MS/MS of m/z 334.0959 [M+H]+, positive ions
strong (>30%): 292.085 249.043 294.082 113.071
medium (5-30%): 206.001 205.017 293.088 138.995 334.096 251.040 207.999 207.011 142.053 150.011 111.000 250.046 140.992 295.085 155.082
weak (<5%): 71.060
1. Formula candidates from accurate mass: C16H16ClN3O3 (+1.8 ppm), C10H23NO7S2 (-8.9 ppm), C8H17F2N5O5S (-9.7 ppm); 75 CHNOPSFCl formulas within 10 ppm
2. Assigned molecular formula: C16H16ClN3O3
3. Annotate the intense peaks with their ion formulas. 292.085 C14H15ClN3O2+; 249.043 C12H10ClN2O2+; 206.001 C10H5ClNO2+; 205.017 C10H6ClN2O+; 150.011 C8H5ClN+; 142.053 C9H6N2+; 113.071 C5H9N2O+; 111.000 C6H4Cl+
4. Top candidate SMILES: c1(-c2cccc(Cl)c2)cc(C(=O)N2CCN(C(C)=O)CC2)no1
5. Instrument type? Bruker timsTOF Pro 2
6. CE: stepped 20/40/60 eV
7. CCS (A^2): 182.3
